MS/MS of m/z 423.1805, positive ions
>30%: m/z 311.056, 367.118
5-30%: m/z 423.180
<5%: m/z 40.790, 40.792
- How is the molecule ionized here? [M+H]+
- So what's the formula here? C25H26O6
- What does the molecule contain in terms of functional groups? phenol; benzene ring; prenyl
- In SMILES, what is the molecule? C(Cc1c(O)c(CC=C(C)C)c2occ(-c3ccc(O)cc3O)c(=O)c2c1O)=C(C)C
- Name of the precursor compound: 8-prenylluteone
- Occurrence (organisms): Erythrina sigmoidea, Erythrina senegalensis, Erythrina vogelii, Erythrina burttii
- Instrument: Orbitrap ID-X
- CE: NCE 20%
